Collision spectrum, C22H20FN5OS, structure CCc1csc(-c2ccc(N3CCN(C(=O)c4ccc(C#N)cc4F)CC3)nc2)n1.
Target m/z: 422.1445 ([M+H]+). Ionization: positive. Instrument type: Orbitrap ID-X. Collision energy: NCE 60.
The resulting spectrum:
244.0899 3 C13H14N3S+
232.0901 27 C12H14N3S+
230.0744 6 C12H12N3S+
218.0745 11 C11H12N3S+
217.0754 3
206.0742 8 C10H12N3S+
205.0666 12 C10H11N3S+
204.0588 3 C10H10N3S+
191.0617 12 C10H8FN2O+
148.0190 100 C8H3FNO+
